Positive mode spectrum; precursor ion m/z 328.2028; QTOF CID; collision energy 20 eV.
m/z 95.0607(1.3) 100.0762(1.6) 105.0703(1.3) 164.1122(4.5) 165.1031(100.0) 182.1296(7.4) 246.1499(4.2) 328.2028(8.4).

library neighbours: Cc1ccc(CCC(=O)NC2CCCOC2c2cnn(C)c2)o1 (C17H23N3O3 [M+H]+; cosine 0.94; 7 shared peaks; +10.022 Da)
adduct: [M+H]+
formula: C19H25N3O2
fragments: 246.1499 C15H20NO2+, 182.1296 C9H16N3O+, 165.1031 C9H13N2O+
smiles: CC(CC(=O)NC1CCCOC1c1cnn(C)c1)c1ccccc1
